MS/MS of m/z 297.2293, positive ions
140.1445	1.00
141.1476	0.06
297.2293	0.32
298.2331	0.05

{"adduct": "[M+H]+", "formula": "C15H28N4O2", "fragments": "140.1445 C9H18N+", "rdbe": "4", "name": "3-methyl-1-{1-[3-methyl-2-(piperidin-1-yl)butanoyl]azetidin-3-yl}urea", "smiles": "CNC(=O)NC1CN(C(=O)C(C(C)C)N2CCCCC2)C1", "instrument": "Bruker timsTOF Pro 2", "collision_energy": "20 eV", "ccs": "168.6"}
